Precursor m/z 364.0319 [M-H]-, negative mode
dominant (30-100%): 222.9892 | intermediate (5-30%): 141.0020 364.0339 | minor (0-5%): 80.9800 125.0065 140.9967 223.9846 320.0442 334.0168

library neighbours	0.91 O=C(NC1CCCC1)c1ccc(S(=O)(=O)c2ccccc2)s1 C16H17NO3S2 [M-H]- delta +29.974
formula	C16H15NO5S2
fragments	222.9892 C10H7O2S2-, 141.0020 C6H5O2S-, 125.0065 C6H5OS-
smiles	O=C(O)C1CCN(C(=O)c2ccc(S(=O)(=O)c3ccccc3)s2)C1
instrument	Bruker timsTOF Pro 2
collision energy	stepped 20/40/60 eV
ccs	191.7
